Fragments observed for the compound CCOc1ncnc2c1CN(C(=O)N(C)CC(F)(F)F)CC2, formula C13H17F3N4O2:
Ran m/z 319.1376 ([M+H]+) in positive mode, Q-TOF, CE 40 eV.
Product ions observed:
| m/z | rel. int. | ion |
|---|---|---|
| 108.0451 | 999 |  |
| 123.0561 | 974 |  |
| 151.0511 | 741 |  |
| 178.0621 | 417 | C8H8N3O2+ |
| 151.0874 | 267 |  |
| 140.0326 | 160 | C4H5F3NO+ |
| 80.0505 | 154 |  |
| 97.0408 | 126 |  |
| 107.0610 | 116 |  |
| 135.0563 | 113 |  |
| 96.0452 | 108 |  |
| 150.0668 | 98 |  |
| 206.0936 | 58 | C10H12N3O2+ |
| 90.0358 | 55 |  |
| 79.0302 | 47 |  |
| 122.0248 | 24 |  |
| 95.0609 | 21 | C5H7N2+ |
| 126.0559 | 20 |  |
